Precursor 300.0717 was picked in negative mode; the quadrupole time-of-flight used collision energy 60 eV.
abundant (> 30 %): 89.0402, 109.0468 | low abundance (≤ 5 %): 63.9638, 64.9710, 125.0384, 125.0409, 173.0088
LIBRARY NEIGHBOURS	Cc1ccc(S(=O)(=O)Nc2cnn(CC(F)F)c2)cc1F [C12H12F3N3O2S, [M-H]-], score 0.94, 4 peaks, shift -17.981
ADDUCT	[M-H]-
CANDIDATE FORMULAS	C13H16FNO4S (+1.9 ppm), C10H14F3NO6 (+5.5 ppm), C8H19N3O5S2 (+7.9 ppm), C17H8FN5 (+8.6 ppm); 42 CHNOPSFCl formulas within 10 ppm
FORMULA	C13H16FNO4S
FRAGMENTS	109.0468 C7H6F-, 89.0402 C7H5-, 64.9710 HO2S-
RDBE	6
SMILES	Cc1ccc(F)cc1S(=O)(=O)N(CC(=O)O)CC1CC1
